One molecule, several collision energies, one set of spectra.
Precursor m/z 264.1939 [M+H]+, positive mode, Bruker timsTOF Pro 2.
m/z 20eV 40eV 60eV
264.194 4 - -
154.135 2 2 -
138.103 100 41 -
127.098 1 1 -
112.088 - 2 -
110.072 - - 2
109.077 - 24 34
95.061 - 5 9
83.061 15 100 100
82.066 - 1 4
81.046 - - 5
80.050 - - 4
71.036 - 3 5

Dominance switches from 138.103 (C7H12N3+) to 83.061 (C4H7N2+) across the collision energy range.
{"fragments": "138.103 C7H12N3+, 109.077 C6H9N2+, 83.061 C4H7N2+", "formula": "C12H21N7", "smiles": "CCCCn1nnnc1CNCCn1cc(C)cn1"}
